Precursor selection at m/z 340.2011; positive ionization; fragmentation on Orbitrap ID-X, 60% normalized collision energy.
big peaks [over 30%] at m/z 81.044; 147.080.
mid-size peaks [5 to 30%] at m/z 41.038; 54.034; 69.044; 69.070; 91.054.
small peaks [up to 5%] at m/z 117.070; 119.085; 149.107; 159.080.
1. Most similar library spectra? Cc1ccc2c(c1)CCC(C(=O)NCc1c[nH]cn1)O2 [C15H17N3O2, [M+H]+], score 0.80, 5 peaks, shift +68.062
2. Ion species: [M+H]+
3. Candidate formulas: C20H25N3O2 (-2.5 ppm), C12H27ClFN7O (-3.4 ppm), C13H30N3O5P (+4.5 ppm), C13H25N9S (-4.5 ppm), C18H24F3N3 (+4.7 ppm); 14 CHNOPSFCl formulas within 5 ppm
4. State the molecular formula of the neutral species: C20H25N3O2
5. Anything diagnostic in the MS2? 91.054 = benzyl/tropylium
6. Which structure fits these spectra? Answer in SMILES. COc1cccc2c1C(C(=O)NCc1cnn(CC3CCC3)c1)CC2
